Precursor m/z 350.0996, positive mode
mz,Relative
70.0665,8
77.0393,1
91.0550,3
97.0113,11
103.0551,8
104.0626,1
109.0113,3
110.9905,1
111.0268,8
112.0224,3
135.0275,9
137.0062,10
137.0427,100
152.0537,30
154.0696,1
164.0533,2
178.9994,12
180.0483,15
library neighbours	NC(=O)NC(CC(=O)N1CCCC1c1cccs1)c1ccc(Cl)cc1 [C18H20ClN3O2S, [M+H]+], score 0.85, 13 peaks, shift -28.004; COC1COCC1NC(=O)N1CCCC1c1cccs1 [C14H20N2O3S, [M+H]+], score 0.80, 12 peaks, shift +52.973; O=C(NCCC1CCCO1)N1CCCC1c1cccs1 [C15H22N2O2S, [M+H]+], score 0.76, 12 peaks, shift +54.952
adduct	[M+H]+
neutral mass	349.0919
formula	C16H19N3O2S2
rdbe	9
smiles	NC(=O)NC(CC(=O)N1CCCC1c1cccs1)c1cccs1
instrument	Bruker timsTOF Pro 2
collision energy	40 eV
ccs	178.8
